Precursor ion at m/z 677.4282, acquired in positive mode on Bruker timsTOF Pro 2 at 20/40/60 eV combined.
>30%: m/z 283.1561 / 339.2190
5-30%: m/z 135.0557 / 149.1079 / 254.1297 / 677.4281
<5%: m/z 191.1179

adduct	[2M+H]+
neutral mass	338.2107
formula	C20H26N4O
precursor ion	C40H53N8O2+
fragments	339.2190 C20H27N4O+, 283.1561 C16H19N4O+, 254.1297 C15H16N3O+, 149.1079 C9H13N2+, 135.0557 C7H7N2O+
smiles	CC(C)(C)n1nc(C(=O)Nc2ccc3c(c2)CNCC3)cc1C1CC1
